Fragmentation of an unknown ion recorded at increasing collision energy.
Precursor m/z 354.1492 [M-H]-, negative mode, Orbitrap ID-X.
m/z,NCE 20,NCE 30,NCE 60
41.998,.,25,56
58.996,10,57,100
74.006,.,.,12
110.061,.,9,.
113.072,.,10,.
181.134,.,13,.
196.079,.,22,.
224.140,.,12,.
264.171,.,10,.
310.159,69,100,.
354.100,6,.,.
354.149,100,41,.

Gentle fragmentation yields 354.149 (C16H24N3O4S-) as the main ion, while stronger fragmentation makes 58.996 (C2H3S-) the main ion.
1. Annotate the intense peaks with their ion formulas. 310.159 C15H24N3O2S-, 264.171 C14H22N3O2-, 224.140 C11H18N3O2-, 196.079 C10H14NOS-, 181.134 C10H17N2O-, 74.006 C2H4NS-, 58.996 C2H3S-, 41.998 CNO-
2. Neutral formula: C16H25N3O4S
3. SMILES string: O=C(NC1CSC(C(=O)O)C1)C1CCN(C(=O)N2CCCC2)CC1
